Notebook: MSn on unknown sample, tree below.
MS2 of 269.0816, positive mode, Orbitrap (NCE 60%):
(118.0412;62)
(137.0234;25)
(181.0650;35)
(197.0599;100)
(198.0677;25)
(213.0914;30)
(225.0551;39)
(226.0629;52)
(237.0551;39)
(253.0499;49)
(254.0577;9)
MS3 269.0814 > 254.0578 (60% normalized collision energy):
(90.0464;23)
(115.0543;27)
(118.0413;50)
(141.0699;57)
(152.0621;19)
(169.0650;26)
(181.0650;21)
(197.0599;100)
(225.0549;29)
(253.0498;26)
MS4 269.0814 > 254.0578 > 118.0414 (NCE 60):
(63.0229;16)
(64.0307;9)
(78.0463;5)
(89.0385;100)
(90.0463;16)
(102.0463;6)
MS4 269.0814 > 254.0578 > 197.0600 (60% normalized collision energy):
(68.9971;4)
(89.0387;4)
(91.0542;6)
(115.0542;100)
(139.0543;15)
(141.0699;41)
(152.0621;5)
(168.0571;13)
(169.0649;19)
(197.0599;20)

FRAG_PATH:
C16H13O4+ -(CH3)-> C15H10O4+ -(C7H4O3)-> C8H6O+
{"adduct": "[M+H]+", "formula": "C16H12O4", "smiles": "COc1ccc(-c2coc3cc(O)ccc3c2=O)cc1", "name": "formononetin", "reported_from": "Trifolium pratense, Dalbergia odorifera, Sophora flavescens and others"}
